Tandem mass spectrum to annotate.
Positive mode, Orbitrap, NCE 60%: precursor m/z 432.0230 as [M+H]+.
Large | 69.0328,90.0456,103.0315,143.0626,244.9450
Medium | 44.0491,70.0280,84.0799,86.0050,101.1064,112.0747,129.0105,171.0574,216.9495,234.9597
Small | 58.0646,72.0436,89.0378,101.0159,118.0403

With [M+H]+ as the ion type, we get M = 432.0230 - 1.0073 = 431.0157.
Allowing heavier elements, C15H18IN3O2S fits at -1.7 ppm (RDBE 8).
Working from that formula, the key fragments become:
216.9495 C7H6I+, loss of C8H13N3O2S
143.0626 C6H11N2S+, loss of C9H8INO2
103.0315 C3H7N2S+, loss of C12H12INO2
90.0456 C7H6+, loss of C8H13IN3O2S
86.0050 C3H4NS+, loss of C12H15IN2O2
84.0799 C5H10N+, loss of C10H9IN2O2S
69.0328 C4H5O+, loss of C11H14IN3OS
Annotated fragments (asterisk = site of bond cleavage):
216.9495 *c1ccc(C)c(I)c1
90.0456 *c1ccc(C)c(*)c1
69.0328 *C(=O)C(*)CC
The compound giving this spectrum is N-(2-ethyl-3-oxopiperazine-1-carbonothioyl)-3-iodo-4-methylbenzamide, C15H18IN3O2S, SMILES CCC1C(=O)NCCN1C(=S)NC(=O)c1ccc(C)c(I)c1.
